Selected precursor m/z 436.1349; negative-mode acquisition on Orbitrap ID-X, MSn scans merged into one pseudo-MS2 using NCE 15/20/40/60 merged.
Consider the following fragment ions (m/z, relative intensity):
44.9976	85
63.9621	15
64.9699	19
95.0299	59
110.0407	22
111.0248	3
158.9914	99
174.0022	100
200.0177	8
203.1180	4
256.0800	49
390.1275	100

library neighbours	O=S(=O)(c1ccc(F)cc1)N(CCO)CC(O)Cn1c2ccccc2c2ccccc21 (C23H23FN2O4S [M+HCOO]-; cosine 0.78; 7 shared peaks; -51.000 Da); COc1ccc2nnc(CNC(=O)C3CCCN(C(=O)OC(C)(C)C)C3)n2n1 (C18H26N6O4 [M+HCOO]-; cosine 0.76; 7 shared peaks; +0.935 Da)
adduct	[M+HCOO]-
formula	C19H22FN3O3S
fragments	390.1275 C19H21FN3O3S-; 95.0299 C6H4F-; 64.9699 HO2S-
smiles	O=C(CC1CCCCN1S(=O)(=O)c1ccc(F)cc1)NCc1cccnc1
